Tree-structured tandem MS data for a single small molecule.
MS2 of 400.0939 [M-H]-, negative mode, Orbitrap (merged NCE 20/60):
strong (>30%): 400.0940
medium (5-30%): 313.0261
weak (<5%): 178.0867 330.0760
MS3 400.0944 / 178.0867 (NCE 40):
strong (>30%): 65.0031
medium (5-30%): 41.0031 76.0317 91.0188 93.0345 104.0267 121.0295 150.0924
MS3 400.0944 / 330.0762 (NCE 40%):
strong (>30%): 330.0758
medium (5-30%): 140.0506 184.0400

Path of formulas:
C21H19ClNO5-, minus CH7ClO gives C20H12NO4-
Formula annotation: C21H20ClNO5
Identify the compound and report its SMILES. CN1CCC(c2c(O)cc(O)c3c(=O)cc(-c4ccccc4Cl)oc23)C1CO
Putative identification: riviciclib
